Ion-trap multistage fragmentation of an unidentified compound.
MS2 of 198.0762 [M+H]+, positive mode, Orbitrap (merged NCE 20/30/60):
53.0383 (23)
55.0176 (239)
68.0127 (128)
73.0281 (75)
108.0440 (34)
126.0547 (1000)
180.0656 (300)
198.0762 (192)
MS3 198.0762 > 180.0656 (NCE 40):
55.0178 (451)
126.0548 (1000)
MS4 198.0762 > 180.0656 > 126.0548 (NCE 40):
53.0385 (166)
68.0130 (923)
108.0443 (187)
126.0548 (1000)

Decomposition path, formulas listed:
C9H12NO4+ -(H2O)-> C9H10NO3+ -(C3H2O)-> C6H8NO2+
- Which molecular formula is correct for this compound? C9H11NO4
- Please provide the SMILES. Cc1cc(O)cc(=O)n1CCC(=O)O
